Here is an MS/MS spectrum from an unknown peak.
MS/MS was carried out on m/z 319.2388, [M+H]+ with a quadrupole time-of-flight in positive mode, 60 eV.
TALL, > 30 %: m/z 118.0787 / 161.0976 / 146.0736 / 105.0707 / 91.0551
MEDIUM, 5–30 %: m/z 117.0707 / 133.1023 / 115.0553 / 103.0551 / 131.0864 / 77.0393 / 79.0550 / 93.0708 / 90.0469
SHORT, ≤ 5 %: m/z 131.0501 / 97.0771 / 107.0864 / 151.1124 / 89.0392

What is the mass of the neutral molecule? 318.2307
How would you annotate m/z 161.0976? C11H13O+
What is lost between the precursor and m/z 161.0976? C8H18N2O
Top-ranked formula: C19H30N2O2
Which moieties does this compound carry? amide, alcohol, tertiary amine, benzene ring, piperazine
Propose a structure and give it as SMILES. CC(O)CN1CCN(C(=O)c2ccc(C(C)(C)C)cc2)C(C)C1
